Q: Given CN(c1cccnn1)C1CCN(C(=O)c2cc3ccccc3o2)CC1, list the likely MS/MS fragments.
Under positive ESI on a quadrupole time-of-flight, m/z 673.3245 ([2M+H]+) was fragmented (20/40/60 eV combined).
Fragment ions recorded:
ion at 337.166, 999
ion at 228.102, 206
ion at 219.124, 27
ion at 145.029, 164
ion at 110.072, 42
